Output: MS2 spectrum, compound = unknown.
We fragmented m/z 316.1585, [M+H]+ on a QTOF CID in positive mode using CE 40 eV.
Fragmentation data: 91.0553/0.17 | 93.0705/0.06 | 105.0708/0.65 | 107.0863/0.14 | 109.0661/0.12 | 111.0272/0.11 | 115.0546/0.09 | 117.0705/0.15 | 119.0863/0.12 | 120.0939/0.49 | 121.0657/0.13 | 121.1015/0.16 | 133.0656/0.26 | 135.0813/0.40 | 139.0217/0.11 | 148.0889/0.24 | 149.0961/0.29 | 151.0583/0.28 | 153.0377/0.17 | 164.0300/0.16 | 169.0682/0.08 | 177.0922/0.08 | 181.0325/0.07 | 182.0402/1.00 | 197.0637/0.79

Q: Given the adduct [M+H]+, what is the neutral mass? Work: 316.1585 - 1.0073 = 315.1512 Da.
With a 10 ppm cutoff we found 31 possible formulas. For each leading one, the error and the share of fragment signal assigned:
C13H19F2N5O2 +1.7 ppm, 71%
C15H25NO4S +2.5 ppm, 99%
C16H18FN5O +5.3 ppm, 85%
C8H22FN7O3S +7.4 ppm, 89%
Note: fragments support C15H25NO4S best. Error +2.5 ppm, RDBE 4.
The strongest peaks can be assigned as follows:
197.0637 C10H13O2S+, loss of C5H13NO2
182.0402 C9H10O2S+, loss of C6H16NO2
151.0583 C9H11S+, loss of C6H15NO4
149.0961 C10H13O+, loss of C5H13NO3S
135.0813 C9H11O+, loss of C6H15NO3S
120.0939 C9H12+, loss of C6H14NO4S
105.0708 C8H9+, loss of C7H17NO4S
Bond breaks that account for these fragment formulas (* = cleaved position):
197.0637 *c1cc(C)c(C(C)C)cc1S(*)(=O)=O
149.0961 *Oc1cc(C)c(C(C)C)cc1*
135.0813 *c1cc(*)c(OCC)cc1C
Structure: CCOc1cc(C)c(C(C)C)cc1S(=O)(=O)NCC(C)O (C15H25NO4S).
